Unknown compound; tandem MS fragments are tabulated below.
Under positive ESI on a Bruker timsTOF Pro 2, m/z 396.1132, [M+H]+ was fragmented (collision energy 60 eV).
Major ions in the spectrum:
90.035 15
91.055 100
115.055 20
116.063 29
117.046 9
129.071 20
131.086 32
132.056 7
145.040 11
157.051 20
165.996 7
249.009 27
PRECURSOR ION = C19H18N5O3S+
FRAGMENTS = 249.009 C9H5N4O3S+, 157.051 C8H5N4+, 131.086 C10H11+, 129.071 C10H9+, 116.063 C9H8+, 115.055 C9H7+, 91.055 C7H7+
FORMULA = C19H17N5O3S
RDBE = 14
GROUPS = amide, aniline nitrogen, sulfonamide, benzene ring, pyrrolidine
SMILES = O=C(c1nc2n(n1)-c1ccccc1S(=O)(=O)N2)N1CCCC1c1ccccc1
